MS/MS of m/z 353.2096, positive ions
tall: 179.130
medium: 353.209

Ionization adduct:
[M+H]+
State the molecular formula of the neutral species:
C19H24N6O
What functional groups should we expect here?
tertiary amine, benzene ring, piperidine
SMILES:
CCc1ccc(-c2noc(CN3CCCC(Cn4cncn4)C3)n2)cc1
Which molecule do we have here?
1-{[3-(4-ethylphenyl)-1,2,4-oxadiazol-5-yl]methyl}-3-[(1H-1,2,4-triazol-1-yl)methyl]piperidine
MS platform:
Bruker timsTOF Pro 2
Which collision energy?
20 eV
CCS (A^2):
189.8
